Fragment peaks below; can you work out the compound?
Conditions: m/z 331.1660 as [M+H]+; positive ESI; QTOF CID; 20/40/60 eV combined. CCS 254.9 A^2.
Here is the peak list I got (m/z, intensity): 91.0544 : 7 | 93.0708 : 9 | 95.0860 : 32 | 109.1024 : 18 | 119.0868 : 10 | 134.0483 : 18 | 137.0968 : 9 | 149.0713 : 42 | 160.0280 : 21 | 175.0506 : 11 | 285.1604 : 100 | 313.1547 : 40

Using [M+H]+, the arithmetic 331.1660 - 1.0073 gives 330.1587 Da for M.
Neutral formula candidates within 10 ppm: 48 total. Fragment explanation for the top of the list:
C11H22N8O2S +0.2 ppm, 96%
C18H22N2O4 +2.3 ppm, 100%
C13H23ClN6O2 +4.9 ppm, 100%
C12H23N6O3P +5.4 ppm, 100%
Rather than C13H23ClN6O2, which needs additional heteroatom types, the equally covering C18H22N2O4 is selected (+2.3 ppm, RDBE 9).
What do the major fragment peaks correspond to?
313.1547 C18H21N2O3+, loss of water (H2O)
285.1604 C17H21N2O2+, loss of formic acid (or H2O + CO) (CH2O2)
160.0280 C8H4N2O2+, loss of C10H19O2
149.0713 C8H9N2O+, loss of C10H14O3
95.0860 C7H11+, loss of C11H12N2O4
Compound: COc1ccc(C#N)cc1NC(=O)CC1(C(=O)O)CCCCCC1; Formula: C18H22N2O4
